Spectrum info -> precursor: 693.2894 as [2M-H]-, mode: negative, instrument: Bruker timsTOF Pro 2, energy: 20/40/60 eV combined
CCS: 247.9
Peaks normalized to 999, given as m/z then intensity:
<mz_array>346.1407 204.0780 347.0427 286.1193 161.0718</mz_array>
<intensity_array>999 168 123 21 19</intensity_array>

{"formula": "C17H21N3O5", "fragments": "346.1407 C17H20N3O5-, 204.0780 C10H10N3O2-", "rdbe": "9", "smiles": "CCn1c(=O)[nH]c2ccc(C(=O)NC3(CC(=O)O)CCOCC3)cc21"}
